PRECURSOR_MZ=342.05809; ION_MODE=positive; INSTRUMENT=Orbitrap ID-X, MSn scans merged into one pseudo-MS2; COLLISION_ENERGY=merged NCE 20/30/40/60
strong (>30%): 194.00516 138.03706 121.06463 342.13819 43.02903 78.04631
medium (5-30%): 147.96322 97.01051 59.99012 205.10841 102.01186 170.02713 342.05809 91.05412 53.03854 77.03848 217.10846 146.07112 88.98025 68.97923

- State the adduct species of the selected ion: [M+H]+
- Elemental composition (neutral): C13H15N3O4S2
- Substructure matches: amide, sulfone, methoxy, benzene ring
- Compound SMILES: CCS(=O)(=O)c1nnc(NC(=O)Cc2ccc(OC)cc2)s1
